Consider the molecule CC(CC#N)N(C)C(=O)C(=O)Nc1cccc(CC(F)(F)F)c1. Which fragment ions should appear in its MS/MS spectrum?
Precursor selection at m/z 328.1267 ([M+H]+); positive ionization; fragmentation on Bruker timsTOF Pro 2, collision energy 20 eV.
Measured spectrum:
**30-100%** 125.071 [C6H9N2O+]
**5-30%** 176.069 [C8H9F3N+]	68.050 [C4H6N+]	287.100 [C13H14F3N2O2+]	328.126 [C15H17F3N3O2+]	99.092 [C5H11N2+]	261.085 [C11H12F3N2O2+]	202.048 [C9H7F3NO+]
**0-5%** 186.052 [C9H7F3N+]	86.060 [C4H8NO+]
